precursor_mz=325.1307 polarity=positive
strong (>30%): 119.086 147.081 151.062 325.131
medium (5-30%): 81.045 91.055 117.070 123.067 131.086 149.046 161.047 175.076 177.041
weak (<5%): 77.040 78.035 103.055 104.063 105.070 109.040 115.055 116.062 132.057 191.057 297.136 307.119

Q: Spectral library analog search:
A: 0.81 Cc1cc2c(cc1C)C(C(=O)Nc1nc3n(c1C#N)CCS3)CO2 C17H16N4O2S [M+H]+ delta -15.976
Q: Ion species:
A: [M+H]+
Q: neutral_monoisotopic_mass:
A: 324.1222
Q: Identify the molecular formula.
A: C17H16N4O3
Q: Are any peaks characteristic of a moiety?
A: 91.055 = benzyl/tropylium
Q: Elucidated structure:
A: Cc1cc2c(cc1C)OC(C(=O)Nc1nnc(-c3ccoc3)[nH]1)C2
Q: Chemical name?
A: N-[5-(furan-3-yl)-4H-1,2,4-triazol-3-yl]-5,6-dimethyl-2,3-dihydro-1-benzofuran-2-carboxamide
Q: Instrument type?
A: Bruker timsTOF Pro 2
Q: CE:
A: 20/40/60 eV combined
